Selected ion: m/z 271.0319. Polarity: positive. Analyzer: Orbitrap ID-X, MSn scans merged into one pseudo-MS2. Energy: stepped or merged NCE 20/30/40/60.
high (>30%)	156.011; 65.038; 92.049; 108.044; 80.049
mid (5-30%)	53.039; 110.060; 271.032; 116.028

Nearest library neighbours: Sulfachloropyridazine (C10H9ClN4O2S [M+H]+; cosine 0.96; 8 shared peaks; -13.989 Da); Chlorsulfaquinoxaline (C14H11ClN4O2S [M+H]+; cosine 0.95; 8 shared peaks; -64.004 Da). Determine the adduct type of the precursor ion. [M+H]+. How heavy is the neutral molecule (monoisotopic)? 270.0245. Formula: C9H10N4O2S2. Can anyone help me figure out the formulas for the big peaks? 156.011 C6H6NO2S+; 116.028 C3H6N3S+; 92.049 C6H6N+. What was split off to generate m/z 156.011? C3H5N3S. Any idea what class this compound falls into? Benzenesulfonamides. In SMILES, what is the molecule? Cc1nnc(NS(=O)(=O)c2ccc(N)cc2)s1. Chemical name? sulfamethizole.
